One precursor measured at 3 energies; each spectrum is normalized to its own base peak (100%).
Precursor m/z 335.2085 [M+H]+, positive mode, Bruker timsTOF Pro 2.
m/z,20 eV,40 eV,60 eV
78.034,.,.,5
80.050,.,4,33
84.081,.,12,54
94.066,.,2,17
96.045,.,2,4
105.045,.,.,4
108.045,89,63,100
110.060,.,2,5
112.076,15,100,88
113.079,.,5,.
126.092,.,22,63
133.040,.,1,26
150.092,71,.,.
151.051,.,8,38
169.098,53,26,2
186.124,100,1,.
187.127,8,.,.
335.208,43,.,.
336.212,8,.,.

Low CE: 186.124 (C8H16N3O2+) most intense. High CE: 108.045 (C6H6NO+) most intense.
Formula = C17H26N4O3
Smiles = CNC(=O)C1CCN(C(=O)NCc2ccc(OC(C)C)nc2)CC1
